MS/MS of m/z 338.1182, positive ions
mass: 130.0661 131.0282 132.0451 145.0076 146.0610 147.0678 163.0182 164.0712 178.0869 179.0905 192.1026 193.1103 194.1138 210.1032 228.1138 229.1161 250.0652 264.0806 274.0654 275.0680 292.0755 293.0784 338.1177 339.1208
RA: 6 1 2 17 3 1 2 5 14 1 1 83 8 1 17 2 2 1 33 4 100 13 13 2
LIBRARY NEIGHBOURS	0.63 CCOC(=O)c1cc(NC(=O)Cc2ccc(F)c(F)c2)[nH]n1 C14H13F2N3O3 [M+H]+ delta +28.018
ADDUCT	[M+H]+
NEUTRAL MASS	337.1096
FORMULA	C15H19N3O4S
NEUTRAL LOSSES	C2H6O (ethanol) to 292.0755
RDBE	8
SMILES	CCOC(=O)c1ccccc1N(CC)S(=O)(=O)c1cn(C)cn1
INSTRUMENT	Bruker timsTOF Pro 2
COLLISION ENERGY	20 eV
CCS	175.2
